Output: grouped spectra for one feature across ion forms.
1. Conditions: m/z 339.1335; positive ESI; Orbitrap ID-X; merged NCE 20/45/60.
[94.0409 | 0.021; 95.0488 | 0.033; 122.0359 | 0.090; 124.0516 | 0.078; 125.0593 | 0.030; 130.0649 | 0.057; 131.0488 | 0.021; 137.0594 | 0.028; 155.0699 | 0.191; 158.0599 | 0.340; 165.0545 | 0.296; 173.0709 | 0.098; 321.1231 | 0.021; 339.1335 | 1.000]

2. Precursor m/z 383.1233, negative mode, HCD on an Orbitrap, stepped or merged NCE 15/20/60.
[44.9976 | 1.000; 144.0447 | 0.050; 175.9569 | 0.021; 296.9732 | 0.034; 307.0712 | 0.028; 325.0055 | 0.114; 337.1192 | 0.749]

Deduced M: 338.1262 from 339.1335 as [M+H]+, 338.1251 from 383.1233 as [M+HCOO]-.
{"formula": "C19H18N2O4", "fragments": "from the [M+H]+ precursor, 173.0709 C10H9N2O+; 165.0545 C9H9O3+; 158.0599 C10H8NO+; 124.0516 C7H8O2+; 122.0359 C7H6O2+", "smiles": "COc1cc(OC)cc(C(=O)NCc2ccc(-c3ccoc3)nc2)c1"}
